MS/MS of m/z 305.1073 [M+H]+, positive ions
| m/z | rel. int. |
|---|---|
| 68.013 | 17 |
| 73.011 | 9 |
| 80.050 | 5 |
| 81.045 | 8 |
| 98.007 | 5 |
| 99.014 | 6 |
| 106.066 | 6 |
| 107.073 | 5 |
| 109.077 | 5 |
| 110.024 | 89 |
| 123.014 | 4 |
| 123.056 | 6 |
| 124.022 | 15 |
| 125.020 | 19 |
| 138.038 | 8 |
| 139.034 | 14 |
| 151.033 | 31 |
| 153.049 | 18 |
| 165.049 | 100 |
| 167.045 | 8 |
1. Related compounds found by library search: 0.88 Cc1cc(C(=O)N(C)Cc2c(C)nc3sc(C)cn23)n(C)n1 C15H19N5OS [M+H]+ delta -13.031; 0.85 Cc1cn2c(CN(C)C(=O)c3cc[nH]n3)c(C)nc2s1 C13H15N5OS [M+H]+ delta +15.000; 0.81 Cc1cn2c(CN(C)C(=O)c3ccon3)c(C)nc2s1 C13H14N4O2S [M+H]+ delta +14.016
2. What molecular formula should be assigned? C14H16N4O2S
3. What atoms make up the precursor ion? C14H17N4O2S+
4. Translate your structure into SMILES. n1c(C)c(CN(C)C(=O)c2ncoc2C)n2cc(C)sc12
5. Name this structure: N-({2,6-dimethylimidazo[2,1-b][1,3]thiazol-5-yl}methyl)-N,5-dimethyl-1,3-oxazole-4-carboxamide
6. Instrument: Bruker timsTOF Pro 2
7. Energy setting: 60 eV
8. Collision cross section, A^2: 168.3
